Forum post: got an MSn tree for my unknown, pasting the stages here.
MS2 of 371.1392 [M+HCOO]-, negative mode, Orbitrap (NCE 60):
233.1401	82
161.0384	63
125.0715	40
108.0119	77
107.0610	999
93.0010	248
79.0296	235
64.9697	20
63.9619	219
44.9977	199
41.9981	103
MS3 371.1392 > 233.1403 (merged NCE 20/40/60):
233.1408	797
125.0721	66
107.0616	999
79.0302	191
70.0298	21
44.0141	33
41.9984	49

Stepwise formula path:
C15H23N4O5S- -(C3H6O4S)-> C12H17N4O-
FORMULA: C14H22N4O3S
SMILES: CCc1ncncc1C(=O)NC1CCN(S(=O)(=O)CC)CC1
NAME: N-[1-(ethanesulfonyl)piperidin-4-yl]-4-ethylpyrimidine-5-carboxamide
